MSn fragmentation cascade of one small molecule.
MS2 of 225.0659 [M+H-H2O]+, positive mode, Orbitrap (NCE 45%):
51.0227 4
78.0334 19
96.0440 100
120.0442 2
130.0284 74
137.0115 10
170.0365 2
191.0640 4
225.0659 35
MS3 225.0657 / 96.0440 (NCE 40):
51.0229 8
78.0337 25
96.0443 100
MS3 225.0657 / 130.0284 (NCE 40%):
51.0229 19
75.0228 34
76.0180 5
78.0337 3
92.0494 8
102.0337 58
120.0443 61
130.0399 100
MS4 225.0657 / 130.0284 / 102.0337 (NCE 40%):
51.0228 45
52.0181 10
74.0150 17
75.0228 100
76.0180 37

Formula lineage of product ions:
C13H9N2O2+, minus C5H5NO gives C8H4NO+, minus CO gives C7H4N+
Which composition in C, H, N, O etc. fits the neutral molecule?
C13H10N2O3
Give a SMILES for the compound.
O=C(O)c1ccccc1C(=O)Nc1ccccn1
